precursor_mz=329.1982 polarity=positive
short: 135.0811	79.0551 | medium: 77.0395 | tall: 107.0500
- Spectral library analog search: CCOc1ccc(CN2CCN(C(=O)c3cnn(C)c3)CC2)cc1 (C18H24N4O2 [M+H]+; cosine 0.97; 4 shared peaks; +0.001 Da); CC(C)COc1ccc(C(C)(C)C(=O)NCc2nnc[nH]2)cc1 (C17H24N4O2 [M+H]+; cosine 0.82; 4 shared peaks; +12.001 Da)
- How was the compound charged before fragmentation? [M+H]+
- Formula: C18H24N4O2
- What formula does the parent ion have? C18H25N4O2+
- Diagnostic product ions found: 107.0500 = hydroxybenzyl, 77.0395 = phenyl
- Functional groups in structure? amide, tertiary amine, benzene ring, piperazine, pyrazole
- Deduced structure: CCOc1ccc(CN2CCN(C(=O)c3cn[nH]c3C)CC2)cc1
- Which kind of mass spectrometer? Bruker timsTOF Pro 2
- Energy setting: 60 eV
- CCS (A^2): 190.5
